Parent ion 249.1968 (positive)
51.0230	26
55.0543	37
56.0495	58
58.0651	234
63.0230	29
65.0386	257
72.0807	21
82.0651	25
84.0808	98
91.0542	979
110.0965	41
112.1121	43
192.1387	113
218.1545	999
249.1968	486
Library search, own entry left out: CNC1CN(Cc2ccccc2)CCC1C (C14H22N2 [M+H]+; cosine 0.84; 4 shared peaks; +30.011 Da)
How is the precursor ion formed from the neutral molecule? [M+H]+
Determine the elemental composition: C15H24N2O
Formula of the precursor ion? C15H25N2O+
Determine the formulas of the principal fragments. 218.1545 C14H20NO+, 192.1387 C12H18NO+, 91.0542 C7H7+, 65.0386 C5H5+, 58.0651 C3H8N+
Which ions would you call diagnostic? 91.0542 = benzyl/tropylium; 84.0808 = tetrahydropyridinium (piperidine type)
Functional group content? secondary amine; tertiary amine; benzene ring; piperidine
Report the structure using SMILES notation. CNCCN1CCC(OCc2ccccc2)CC1
MS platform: Orbitrap ID-X, MSn scans merged into one pseudo-MS2
CE: stepped or merged NCE 20/30/40/60
